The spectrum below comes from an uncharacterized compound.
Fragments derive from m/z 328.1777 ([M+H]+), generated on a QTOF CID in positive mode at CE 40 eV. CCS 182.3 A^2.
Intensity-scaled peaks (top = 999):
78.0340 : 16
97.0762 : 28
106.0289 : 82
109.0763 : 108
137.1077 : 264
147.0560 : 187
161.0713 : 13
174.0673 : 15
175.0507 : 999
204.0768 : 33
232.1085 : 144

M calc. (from [M+H]+): 328.1777 - 1.0073 = 327.1704 Da
Accurate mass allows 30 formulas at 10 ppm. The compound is C17H21N5O2 (+2.7 ppm, 10 rings plus double bonds).
Assign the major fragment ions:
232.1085 C12H14N3O2+, loss of C5H8N2
175.0507 C9H7N2O2+, loss of C8H15N3
147.0560 C8H7N2O+, loss of C9H15N3O
137.1077 C8H13N2+, loss of C9H9N3O2
109.0763 C6H9N2+, loss of C11H13N3O2
The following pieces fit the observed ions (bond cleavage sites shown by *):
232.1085 *CCCNC(=O)c1cc(C)nc2onc(C)c12
175.0507 *C(=O)c1cc(C)nc2onc(C)c12
147.0560 *c1cc(C)nc2onc(C)c12
137.1077 *CCCn1nc(C)cc1C
Verdict: Cc1cc(C(=O)NCCCn2nc(C)cc2C)c2c(C)noc2n1 (formula C17H21N5O2).
